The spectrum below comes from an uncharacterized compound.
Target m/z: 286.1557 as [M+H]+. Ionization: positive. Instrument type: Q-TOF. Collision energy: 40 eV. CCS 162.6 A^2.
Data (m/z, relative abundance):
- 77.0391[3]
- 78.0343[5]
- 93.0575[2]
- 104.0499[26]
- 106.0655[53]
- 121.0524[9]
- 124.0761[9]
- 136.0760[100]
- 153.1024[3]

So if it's [M+H]+, the molecule itself is 286.1557 - 1.0073 = 285.1484 Da.
Q: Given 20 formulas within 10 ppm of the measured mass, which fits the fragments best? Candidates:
C13H20FN3O3 -1.6 ppm, 100%
C16H19N3O2 +2.4 ppm, 100%
C14H24NO3P -3.4 ppm, 99%
C9H16FN9O +7.9 ppm, 100%
C13H23N3O2S -9.4 ppm, 100%
Coverage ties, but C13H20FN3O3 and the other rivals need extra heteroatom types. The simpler C16H19N3O2 is right (+2.4 ppm; RDBE 9).
Product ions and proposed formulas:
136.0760 C8H10NO+, loss of C8H10N2O
124.0761 C7H10NO+, loss of C9H10N2O
121.0524 C7H7NO+, loss of C9H13N2O
106.0655 C7H8N+, loss of C9H12N2O2
104.0499 C7H6N+, loss of C9H14N2O2
78.0343 C5H4N+, loss of C11H16N2O2
77.0391 C6H5+, loss of C10H15N3O2
These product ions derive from n1c(CCNC(=O)CCc2ccncc2)cccc1OC, molecular formula C16H19N3O2.
